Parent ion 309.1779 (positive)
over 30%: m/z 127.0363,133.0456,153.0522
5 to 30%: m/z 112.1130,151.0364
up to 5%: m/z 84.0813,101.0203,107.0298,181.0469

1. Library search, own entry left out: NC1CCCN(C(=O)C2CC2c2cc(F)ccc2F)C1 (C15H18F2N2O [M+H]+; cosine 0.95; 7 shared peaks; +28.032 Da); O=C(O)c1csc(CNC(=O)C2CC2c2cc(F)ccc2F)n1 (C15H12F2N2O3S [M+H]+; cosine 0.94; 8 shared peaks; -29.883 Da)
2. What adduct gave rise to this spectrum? [M+H]+
3. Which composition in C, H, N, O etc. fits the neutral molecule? C17H22F2N2O
4. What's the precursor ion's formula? C17H23F2N2O+
5. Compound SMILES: CC(N)C1CCCN(C(=O)C2CC2c2cc(F)ccc2F)C1
6. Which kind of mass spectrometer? Bruker timsTOF Pro 2
7. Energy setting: 60 eV
8. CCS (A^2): 174.4
